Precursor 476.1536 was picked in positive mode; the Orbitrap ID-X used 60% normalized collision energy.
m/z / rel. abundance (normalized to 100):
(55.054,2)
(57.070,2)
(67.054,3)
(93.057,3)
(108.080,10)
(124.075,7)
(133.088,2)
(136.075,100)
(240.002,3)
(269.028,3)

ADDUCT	[M+H]+
FORMULA	C23H30BrN3O3
SMILES	CCN(c1cc(Br)cc(C(=O)NCc2c(C)cc(C)[nH]c2=O)c1C)C1CCOCC1
